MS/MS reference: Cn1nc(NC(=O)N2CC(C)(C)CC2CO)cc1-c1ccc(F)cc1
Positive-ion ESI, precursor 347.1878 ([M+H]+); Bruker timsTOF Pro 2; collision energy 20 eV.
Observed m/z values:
(112.1127 3), (130.1230 32), (156.1024 9), (192.0935 75), (218.0729 27), (347.1885 100)
